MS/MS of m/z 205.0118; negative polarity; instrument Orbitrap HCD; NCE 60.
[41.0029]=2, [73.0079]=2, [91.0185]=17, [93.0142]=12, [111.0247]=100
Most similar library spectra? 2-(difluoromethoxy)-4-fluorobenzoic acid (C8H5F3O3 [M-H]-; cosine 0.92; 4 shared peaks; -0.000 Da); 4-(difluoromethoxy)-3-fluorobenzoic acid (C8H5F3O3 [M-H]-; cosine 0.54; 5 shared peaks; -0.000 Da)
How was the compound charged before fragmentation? [M-H]-
Formulas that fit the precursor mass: C8H5F3O3 (0.0 ppm), C14H6S (+0.3 ppm), C6H10N2O2S2 (+3.4 ppm); 5 CHNOPSFCl formulas within 5 ppm
State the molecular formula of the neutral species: C8H5F3O3
What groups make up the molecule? carboxylic acid, benzene ring, aryl fluoride
Identify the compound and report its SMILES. O=C(O)c1c(F)cccc1OC(F)F
Name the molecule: 2-(difluoromethoxy)-6-fluorobenzoic acid
